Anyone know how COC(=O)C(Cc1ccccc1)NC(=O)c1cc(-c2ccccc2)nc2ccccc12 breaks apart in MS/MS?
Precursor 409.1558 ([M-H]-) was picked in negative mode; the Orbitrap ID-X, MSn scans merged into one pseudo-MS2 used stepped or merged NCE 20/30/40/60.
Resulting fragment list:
41.9981	6
72.9925	4
116.0501	25
188.0343	4
189.0421	16
203.0730	4
204.0809	38
215.0729	4
230.0834	3
241.0758	42
242.0838	75
243.0912	4
258.0783	5
259.0861	10
287.0813	6
318.0994	16
333.1380	82
349.1323	3
377.1279	100
409.1542	25
